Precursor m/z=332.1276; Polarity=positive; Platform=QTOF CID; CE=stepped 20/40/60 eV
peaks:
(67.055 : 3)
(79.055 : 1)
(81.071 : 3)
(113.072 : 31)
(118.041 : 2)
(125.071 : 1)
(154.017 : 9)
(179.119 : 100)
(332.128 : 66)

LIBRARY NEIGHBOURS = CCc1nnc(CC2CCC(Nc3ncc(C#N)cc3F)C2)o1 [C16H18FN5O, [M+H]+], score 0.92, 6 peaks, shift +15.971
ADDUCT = [M+H]+
CANDIDATE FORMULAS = C16H18ClN5O (+1.0 ppm), C16H26ClNS2 (+2.4 ppm), C15H23Cl2N3O (-4.5 ppm), C9H20F2N5O4P (-5.4 ppm), C9H14F5N7O (+7.0 ppm); 61 CHNOPSFCl formulas within 10 ppm
FORMULA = C16H18ClN5O
PRECURSOR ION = C16H19ClN5O+
RDBE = 10
SMILES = CCc1nnc(CC2CCC(Nc3ncc(C#N)cc3Cl)C2)o1
